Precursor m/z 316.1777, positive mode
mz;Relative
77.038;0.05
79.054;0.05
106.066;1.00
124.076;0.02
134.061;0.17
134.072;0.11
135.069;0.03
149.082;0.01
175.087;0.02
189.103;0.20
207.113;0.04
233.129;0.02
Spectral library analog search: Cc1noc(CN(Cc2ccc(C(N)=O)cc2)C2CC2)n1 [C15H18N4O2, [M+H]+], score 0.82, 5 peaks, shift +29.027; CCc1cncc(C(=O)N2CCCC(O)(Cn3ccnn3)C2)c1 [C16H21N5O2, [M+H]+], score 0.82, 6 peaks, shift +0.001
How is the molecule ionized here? [M+H]+
What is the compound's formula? C16H21N5O2
Product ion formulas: 189.103 C11H13N2O+, 134.072 C7H8N3+, 134.061 C8H8NO+, 106.066 C7H8N+, 77.038 C6H5+
Substructure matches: amide, methoxy, pyridine, pyrrolidine
Predicted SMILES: COC1CC(c2nc(C)n[nH]2)N(C(=O)c2cc(C)c(C)cn2)C1
Instrument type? Bruker timsTOF Pro 2
Collision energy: 40 eV
Collision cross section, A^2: 175.8
